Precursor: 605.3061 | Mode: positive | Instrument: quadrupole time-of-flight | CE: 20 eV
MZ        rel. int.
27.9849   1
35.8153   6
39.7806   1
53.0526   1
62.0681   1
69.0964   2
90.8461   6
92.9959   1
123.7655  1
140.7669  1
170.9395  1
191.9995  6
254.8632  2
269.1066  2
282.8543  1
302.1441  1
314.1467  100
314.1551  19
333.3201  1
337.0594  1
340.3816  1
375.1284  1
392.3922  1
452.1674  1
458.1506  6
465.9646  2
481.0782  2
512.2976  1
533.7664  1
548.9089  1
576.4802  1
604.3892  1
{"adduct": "[2M+Na]+", "neutral_mass": "291.1583", "formula": "C15H21N3O3", "precursor_ion": "C30H42N6NaO6+", "groups": "amide; pyrrolidine", "smiles": "C1(CCC(=O)N2CCCC2c2ccc(O)nn2)CCCO1"}
